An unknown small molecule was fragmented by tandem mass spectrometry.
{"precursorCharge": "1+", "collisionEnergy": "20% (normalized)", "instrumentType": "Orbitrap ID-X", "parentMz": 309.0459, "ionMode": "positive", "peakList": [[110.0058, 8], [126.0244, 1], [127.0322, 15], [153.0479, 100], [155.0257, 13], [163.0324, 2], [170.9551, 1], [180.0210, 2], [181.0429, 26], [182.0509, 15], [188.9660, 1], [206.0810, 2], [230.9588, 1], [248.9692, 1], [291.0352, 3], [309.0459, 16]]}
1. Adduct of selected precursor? [M+H]+
2. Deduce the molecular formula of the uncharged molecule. C14H13ClN2O2S
3. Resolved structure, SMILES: CC(Oc1ccc(Cl)cc1)C(=O)NN=Cc1ccsc1
4. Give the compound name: 2-(4-chlorophenoxy)-N'-(3-thienylmethylene)propanohydrazide
